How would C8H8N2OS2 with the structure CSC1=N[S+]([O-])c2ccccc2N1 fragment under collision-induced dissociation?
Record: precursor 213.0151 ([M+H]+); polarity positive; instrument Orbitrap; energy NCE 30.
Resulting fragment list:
74.006 16
112.021 5
113.005 2
124.022 4
134.047 100
140.016 84
165.012 45
213.016 2
